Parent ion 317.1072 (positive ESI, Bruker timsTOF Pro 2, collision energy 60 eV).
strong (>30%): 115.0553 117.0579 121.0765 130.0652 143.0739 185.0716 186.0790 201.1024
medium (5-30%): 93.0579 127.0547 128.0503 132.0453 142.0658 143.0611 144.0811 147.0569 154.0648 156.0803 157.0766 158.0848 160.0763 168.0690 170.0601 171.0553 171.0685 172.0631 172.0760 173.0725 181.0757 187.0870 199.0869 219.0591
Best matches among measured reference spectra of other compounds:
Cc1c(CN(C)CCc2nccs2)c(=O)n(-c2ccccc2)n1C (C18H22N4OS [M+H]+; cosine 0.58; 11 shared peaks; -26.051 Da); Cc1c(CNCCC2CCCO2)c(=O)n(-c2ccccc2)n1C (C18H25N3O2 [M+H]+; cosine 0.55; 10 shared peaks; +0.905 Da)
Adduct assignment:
[M+H]+
Formula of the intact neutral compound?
C15H16N4O2S
Major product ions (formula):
186.0790 C11H10N2O+; 185.0716 C11H9N2O+; 157.0766 C10H9N2+; 143.0739 C10H9N+; 130.0652 C9H8N+; 121.0765 C7H9N2+; 117.0579 C8H7N+; 115.0553 C9H7+
SMILES:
CCc1nnsc1C(=O)Nc1ccc(N2CCCC2=O)cc1
Record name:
4-ethyl-N-[4-(2-oxopyrrolidin-1-yl)phenyl]-1,2,3-thiadiazole-5-carboxamide
